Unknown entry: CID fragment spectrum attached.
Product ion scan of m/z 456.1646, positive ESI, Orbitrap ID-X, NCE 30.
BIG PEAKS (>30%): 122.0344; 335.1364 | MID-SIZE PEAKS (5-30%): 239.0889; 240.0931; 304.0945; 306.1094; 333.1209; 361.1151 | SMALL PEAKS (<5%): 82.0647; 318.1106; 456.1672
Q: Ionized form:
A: [M+H]+
Q: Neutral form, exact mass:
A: 455.1569
Q: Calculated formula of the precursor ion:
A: C23H21F3N5O2+
Q: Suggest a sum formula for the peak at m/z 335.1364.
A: C18H18F3N2O+
Q: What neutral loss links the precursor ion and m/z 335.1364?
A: C5H3N3O
Q: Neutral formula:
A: C23H20F3N5O2
Q: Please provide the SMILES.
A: O=C(Nc1cccnn1)N1CCC(=Cc2cccc(Oc3ccc(C(F)(F)F)cn3)c2)CC1
